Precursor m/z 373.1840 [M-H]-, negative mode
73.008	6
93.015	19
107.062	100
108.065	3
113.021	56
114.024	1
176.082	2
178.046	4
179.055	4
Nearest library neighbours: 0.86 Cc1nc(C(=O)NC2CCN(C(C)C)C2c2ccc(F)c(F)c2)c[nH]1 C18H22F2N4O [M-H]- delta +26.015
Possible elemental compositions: C20H24F2N4O (-1.4 ppm), C17H25F3N4O2 (-4.5 ppm), C12H31N4O7P (-4.7 ppm), C18H29F2N2O2P (-5.9 ppm), C14H26F4N4O3 (-7.6 ppm); 66 CHNOPSFCl formulas within 10 ppm
Which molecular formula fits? C20H24F2N4O
What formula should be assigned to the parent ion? C20H23F2N4O-
Peak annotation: 179.055 C10H7F2N-, 178.046 C10H6F2N-, 113.021 C6H3F2-, 107.062 C6H7N2-, 93.015 C6H2F-, 73.008 C6H-
Groups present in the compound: amide, tertiary amine, benzene ring, pyrrolidine, pyrimidine, aryl fluoride
Can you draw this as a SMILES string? Cc1ncc(C(=O)NC2CCN(C(C)C)C2c2ccc(F)c(F)c2)c(C)n1
MS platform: Bruker timsTOF Pro 2
Collision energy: 60 eV
CCS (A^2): 191.6
